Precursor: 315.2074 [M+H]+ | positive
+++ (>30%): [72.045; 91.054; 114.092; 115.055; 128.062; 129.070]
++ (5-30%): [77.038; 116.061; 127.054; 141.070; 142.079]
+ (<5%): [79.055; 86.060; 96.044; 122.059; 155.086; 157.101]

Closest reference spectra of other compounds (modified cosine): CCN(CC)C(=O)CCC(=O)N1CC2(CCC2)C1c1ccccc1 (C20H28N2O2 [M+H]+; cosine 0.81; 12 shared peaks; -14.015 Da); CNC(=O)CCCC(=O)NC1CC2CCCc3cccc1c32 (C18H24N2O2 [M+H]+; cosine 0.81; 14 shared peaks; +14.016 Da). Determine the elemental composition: C19H26N2O2. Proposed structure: CCNC(=O)CCCC(=O)N1CC2(CCC2)C1c1ccccc1. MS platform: Bruker timsTOF Pro 2. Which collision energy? 60 eV. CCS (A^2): 179.1.
